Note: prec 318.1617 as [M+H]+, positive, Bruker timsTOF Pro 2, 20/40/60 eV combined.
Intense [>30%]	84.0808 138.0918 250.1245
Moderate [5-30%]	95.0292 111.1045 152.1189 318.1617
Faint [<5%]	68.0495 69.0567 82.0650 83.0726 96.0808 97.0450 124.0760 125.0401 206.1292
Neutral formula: C17H20FN3O2
Any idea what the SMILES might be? O=C(CCOc1ccc(F)cc1)N1CCCC1Cn1cccn1
Common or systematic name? 3-(4-fluorophenoxy)-1-{2-[(1H-pyrazol-1-yl)methyl]pyrrolidin-1-yl}propan-1-one
